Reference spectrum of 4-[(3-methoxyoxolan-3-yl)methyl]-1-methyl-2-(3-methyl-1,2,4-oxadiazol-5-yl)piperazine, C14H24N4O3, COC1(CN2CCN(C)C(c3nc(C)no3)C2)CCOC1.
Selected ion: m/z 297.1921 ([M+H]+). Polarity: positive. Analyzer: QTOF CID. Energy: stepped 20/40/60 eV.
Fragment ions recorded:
x = [83.0499,83.0611,97.0767,98.0847,111.0927,181.1343,213.1607,297.1928]
int = [3,4,17,31,5,4,100,8]
CCS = 163.5
